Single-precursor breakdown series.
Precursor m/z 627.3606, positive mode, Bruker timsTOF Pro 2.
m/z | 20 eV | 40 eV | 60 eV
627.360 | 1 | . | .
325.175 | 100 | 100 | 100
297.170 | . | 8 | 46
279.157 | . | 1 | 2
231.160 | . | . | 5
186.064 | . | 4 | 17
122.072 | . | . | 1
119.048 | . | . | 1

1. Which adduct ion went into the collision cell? [2M+Na]+
2. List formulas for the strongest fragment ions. 325.175 C15H22N6NaO+, 186.064 C8H9N3NaO+
3. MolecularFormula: C15H22N6O
4. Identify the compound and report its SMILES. c1(C)c(C(=O)N2CC(C)(C)CC2C)nnn1-c1ccn(C)n1
